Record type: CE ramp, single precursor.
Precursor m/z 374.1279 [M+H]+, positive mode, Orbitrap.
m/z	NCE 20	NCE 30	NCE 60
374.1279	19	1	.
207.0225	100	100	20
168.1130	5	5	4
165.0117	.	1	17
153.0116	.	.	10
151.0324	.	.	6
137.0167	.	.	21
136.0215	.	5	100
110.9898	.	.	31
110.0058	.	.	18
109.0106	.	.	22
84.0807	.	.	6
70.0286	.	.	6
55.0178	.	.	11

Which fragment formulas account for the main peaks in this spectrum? 207.0225 C9H7N2O2S+; 165.0117 C7H5N2OS+; 137.0167 C6H5N2S+; 55.0178 C3H3O+
Deduce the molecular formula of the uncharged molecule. C17H19N5O3S
What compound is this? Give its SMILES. Cc1noc(C2CCN(C(=O)CCc3nnc(-c4ccsc4)o3)CC2)n1
